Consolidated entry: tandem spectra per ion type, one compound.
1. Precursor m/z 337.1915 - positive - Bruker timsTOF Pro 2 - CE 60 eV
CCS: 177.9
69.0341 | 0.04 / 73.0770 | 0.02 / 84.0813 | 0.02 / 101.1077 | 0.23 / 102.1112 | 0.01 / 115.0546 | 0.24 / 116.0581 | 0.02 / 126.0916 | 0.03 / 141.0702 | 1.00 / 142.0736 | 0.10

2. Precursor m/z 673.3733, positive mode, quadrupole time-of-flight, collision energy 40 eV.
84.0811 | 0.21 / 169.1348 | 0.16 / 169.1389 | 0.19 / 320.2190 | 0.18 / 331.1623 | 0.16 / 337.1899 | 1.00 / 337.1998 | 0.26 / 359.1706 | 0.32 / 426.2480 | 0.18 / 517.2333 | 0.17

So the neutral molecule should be 336.1842 from 337.1915 as [M+H]+, 336.1830 from 673.3733 as [2M+H]+.
formula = C21H24N2O2
fragments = from the [M+H]+ precursor, 141.0702 C11H9+; 101.1077 C5H13N2+; 69.0341 C4H5O+
smiles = O=C(Cc1cccc2ccccc12)N1CCCN(C(=O)C2CC2)CC1
name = 1-(4-cyclopropanecarbonyl-1,4-diazepan-1-yl)-2-(naphthalen-1-yl)ethan-1-one
